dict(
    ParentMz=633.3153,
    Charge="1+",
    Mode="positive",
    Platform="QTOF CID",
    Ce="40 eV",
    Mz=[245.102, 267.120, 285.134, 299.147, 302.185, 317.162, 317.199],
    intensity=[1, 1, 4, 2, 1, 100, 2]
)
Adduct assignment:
[2M+H]+
Neutral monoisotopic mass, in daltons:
316.1535
What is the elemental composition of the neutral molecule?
C16H20N4O3
Major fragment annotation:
317.162 C16H21N4O3+, 285.134 C15H17N4O2+
Any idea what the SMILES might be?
COC1CN(C(=O)c2ccnc(-c3ncc[nH]3)c2)C(C)(CO)C1
Which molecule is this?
{1-[2-(1H-imidazol-2-yl)pyridine-4-carbonyl]-4-methoxy-2-methylpyrrolidin-2-yl}methanol
